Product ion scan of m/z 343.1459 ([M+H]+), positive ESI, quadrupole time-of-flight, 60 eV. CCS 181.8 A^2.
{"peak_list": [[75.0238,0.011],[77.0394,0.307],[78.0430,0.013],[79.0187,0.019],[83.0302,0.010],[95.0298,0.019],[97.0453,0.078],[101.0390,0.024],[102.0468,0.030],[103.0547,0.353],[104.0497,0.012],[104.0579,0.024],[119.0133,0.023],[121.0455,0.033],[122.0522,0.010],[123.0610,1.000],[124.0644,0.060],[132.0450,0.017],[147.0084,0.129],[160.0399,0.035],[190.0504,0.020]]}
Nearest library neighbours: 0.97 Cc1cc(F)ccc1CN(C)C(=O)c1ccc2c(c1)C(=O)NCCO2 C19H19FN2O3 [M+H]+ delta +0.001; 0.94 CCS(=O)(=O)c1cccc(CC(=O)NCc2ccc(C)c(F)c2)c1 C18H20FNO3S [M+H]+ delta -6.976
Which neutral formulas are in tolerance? C10H22N4O9 (-0.2 ppm), C19H19FN2O3 (+1.9 ppm), C16H24Cl2N4 (+2.4 ppm), C14H19F5N2O2 (+5.7 ppm), C12H22N8S2 (-6.6 ppm); 67 CHNOPSFCl formulas within 10 ppm
What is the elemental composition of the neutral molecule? C19H19FN2O3
What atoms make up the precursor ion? C19H20FN2O3+
Q: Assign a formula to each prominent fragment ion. 147.0084 C8H3O3+, 123.0610 C8H8F+, 103.0547 C8H7+
Proposed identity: N-[(2-fluoro-5-methylphenyl)methyl]-N-methyl-5-oxo-2,3,4,5-tetrahydro-1,4-benzoxazepine-7-carboxamide
Best-matching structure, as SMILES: Cc1ccc(F)c(CN(C)C(=O)c2ccc3c(c2)C(=O)NCCO3)c1
